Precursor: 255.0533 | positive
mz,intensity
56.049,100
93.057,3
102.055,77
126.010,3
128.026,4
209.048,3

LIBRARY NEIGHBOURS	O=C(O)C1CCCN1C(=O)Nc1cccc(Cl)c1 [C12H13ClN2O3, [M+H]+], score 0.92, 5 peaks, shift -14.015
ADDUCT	[M+H]+
NEUTRAL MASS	254.0458
FORMULA	C11H11ClN2O3
SMILES	O=C(Nc1ccc(Cl)cc1)NC1(C(=O)O)CC1
INSTRUMENT	Orbitrap ID-X, MSn scans merged into one pseudo-MS2
COLLISION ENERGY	stepped or merged NCE 15/20/40/60
